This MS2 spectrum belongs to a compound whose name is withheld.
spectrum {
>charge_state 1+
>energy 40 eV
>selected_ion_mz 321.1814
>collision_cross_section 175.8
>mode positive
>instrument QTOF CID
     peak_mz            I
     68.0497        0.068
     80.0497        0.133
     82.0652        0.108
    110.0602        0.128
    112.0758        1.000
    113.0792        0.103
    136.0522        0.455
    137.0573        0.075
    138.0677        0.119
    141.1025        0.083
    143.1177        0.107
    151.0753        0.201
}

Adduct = [M+H]+
Formula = C17H24N2O4
Name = 1-[(4aS,7aR)-4-methyl-octahydropyrrolo[3,4-b][1,4]oxazin-6-yl]-2-(2-methoxy-4-methylphenoxy)ethan-1-one
Smiles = COc1cc(C)ccc1OCC(=O)N1CC2OCCN(C)C2C1
